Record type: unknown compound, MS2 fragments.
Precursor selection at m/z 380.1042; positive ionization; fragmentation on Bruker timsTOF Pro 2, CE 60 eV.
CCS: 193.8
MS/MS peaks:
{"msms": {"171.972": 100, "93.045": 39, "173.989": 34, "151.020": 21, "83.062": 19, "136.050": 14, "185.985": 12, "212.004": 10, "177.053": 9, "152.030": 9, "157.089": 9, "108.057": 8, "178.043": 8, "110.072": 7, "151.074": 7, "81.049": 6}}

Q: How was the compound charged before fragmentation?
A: [M+H]+
Q: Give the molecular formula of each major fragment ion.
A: 212.004 C10H8Cl2N+, 178.043 C10H9ClN+, 173.989 C7H6Cl2N+, 171.972 C7H4Cl2N+, 157.089 C11H11N+, 136.050 C6H6N3O+, 93.045 C5H5N2+, 83.062 C4H7N2+
Q: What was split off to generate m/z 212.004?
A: C7H12N4O
Q: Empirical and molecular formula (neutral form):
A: C17H19Cl2N5O
Q: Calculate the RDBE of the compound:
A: 10
Q: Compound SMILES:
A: O=C(NCc1ccncn1)NC1CCCN(c2ccc(Cl)cc2Cl)C1
